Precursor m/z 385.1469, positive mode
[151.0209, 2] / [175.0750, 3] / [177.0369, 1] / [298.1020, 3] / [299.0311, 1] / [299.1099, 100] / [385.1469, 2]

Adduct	[M+H]+
Candidate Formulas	C22H24O4S (+0.2 ppm), C10H16F4N10O2 (+0.6 ppm), C17H22ClF5N2 (+1.2 ppm), C23H20N4S (-3.2 ppm); 62 CHNOPSFCl formulas within 5 ppm
Formula	C22H24O4S
Fragments	299.1099 C18H19O2S+
Rdbe	11
Name	Elafibranor
Smiles	CSc1ccc(C(=O)C=Cc2cc(C)c(OC(C)(C)C(=O)O)c(C)c2)cc1
Instrument	Orbitrap ID-X
Collision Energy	NCE 20%
